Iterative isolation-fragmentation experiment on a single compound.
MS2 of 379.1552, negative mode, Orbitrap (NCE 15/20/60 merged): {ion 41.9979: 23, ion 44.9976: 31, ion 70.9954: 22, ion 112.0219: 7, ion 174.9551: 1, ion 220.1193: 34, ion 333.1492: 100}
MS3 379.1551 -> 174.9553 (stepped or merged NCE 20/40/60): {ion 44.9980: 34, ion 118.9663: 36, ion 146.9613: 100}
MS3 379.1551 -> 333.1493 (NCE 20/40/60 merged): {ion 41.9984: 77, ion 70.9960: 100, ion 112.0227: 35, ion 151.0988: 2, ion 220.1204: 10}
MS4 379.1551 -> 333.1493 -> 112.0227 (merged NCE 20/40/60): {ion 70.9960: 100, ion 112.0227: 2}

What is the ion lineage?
C16H23N6O3S- -(CH2O2)-> C15H21N6OS- -(C10H15N5O)-> C5H6NS-
adduct	[M+HCOO]-
formula	C15H22N6OS
smiles	CCNc1cc(NCCNC(=O)c2sc(C)nc2C)nc(C)n1
